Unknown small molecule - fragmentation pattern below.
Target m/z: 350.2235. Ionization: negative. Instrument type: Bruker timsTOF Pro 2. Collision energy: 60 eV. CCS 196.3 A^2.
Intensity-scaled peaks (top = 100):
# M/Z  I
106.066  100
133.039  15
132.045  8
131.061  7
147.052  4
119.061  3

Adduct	[M-H]-
Formula	C22H29N3O
Smiles	CC(C)C(CNC(=O)c1cc[nH]c1C1CC1)N1CCc2ccccc2C1
Name	2-cyclopropyl-N-[3-methyl-2-(1,2,3,4-tetrahydroisoquinolin-2-yl)butyl]-1H-pyrrole-3-carboxamide
